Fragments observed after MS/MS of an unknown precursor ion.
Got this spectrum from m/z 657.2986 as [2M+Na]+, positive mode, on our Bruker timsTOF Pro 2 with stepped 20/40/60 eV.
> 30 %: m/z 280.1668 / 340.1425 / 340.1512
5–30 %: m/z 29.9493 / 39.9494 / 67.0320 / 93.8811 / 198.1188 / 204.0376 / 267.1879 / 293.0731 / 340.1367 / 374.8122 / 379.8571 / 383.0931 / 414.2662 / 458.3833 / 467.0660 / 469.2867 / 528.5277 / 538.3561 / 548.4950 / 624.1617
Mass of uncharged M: 317.1540
Ion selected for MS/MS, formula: C34H40F2N6NaO4+
Empirical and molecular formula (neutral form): C17H20FN3O2
Compute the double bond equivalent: 9
Contained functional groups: amide, tertiary amine, benzene ring, piperidine, aryl fluoride
Structure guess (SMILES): O=C(N)C1(C)CCCCN1Cc1ccc(-c2ncco2)cc1F
Substance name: 1-{[2-fluoro-4-(1,3-oxazol-2-yl)phenyl]methyl}-2-methylpiperidine-2-carboxamide
